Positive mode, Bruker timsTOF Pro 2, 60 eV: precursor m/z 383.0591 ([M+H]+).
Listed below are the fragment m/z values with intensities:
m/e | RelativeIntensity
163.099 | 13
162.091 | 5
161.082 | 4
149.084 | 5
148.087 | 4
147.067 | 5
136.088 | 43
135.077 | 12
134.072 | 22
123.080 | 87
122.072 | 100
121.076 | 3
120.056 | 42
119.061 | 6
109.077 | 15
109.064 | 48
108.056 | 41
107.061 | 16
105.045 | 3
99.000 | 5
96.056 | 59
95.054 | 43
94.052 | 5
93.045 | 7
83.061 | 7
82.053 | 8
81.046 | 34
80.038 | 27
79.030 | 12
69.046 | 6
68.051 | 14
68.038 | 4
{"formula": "C15H15ClN4O4S", "smiles": "N1(c2cnccn2)CCN(S(=O)(=O)c2cc(Cl)cc(C(=O)O)c2)CC1"}
